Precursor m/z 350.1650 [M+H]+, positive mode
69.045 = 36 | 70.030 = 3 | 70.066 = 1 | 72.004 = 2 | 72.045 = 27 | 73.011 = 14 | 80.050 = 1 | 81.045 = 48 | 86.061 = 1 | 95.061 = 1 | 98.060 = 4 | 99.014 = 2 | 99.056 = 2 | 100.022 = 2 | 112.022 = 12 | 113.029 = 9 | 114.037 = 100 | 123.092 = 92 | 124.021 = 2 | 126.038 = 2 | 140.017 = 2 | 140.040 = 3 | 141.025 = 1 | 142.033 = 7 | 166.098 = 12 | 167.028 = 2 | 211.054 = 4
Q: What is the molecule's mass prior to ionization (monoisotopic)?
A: 349.1572
Q: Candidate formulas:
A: C8H25ClFN9OS (+0.5 ppm), C16H23N5O2S (+1.4 ppm), C20H25ClFNO (-9.0 ppm), C13H24ClF4N3O (+9.5 ppm); 52 CHNOPSFCl formulas within 10 ppm
Q: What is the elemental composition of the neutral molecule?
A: C16H23N5O2S
Q: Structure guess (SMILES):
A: Cc1csc(C2CN(C(=O)NCC(C)Cn3cccn3)CCO2)n1
Q: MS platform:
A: Bruker timsTOF Pro 2
Q: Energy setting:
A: 60 eV
Q: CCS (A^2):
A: 178.9
